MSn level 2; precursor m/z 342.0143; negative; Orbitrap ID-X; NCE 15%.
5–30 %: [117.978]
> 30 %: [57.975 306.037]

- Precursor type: [M+Cl]-
- Which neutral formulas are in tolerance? C13H13N3O2S2 (-0.1 ppm), C21H9NS (-2.2 ppm), C11H14ClNO7 (-3.2 ppm); 36 CHNOPSFCl formulas within 5 ppm
- Elemental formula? C13H13N3O2S2
- Label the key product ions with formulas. 306.037 C13H12N3O2S2-; 117.978 C3H4NS2-; 57.975 CNS-
- Assigned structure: c1(=O)[nH]c2ccccc2c(=O)n1CCSC1=NCCS1
